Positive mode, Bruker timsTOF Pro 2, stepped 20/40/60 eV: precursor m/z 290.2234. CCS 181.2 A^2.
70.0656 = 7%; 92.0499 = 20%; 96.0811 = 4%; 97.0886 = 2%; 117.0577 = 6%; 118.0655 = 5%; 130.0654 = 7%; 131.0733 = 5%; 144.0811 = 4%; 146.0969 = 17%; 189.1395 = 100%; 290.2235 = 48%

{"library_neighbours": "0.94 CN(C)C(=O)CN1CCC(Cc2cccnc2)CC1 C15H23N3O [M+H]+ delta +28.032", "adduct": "[M+H]+", "neutral_mass": "289.2154", "formula": "C17H27N3O", "rdbe": "6", "groups": "amide, tertiary amine, pyridine, piperidine", "smiles": "N1(CC(=O)NC(C)CC)CCC(Cc2cccnc2)CC1"}
